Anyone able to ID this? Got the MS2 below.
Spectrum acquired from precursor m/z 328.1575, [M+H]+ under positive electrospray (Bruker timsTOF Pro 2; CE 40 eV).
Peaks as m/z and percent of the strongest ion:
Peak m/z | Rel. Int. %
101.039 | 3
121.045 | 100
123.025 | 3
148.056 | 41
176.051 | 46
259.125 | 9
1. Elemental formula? C17H18FN5O
2. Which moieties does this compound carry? tertiary amine, benzene ring, pyrrolidine, aryl fluoride
3. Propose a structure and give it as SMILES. C1(Cn2cncn2)CCCN1Cc1coc(-c2ccc(F)cc2)n1
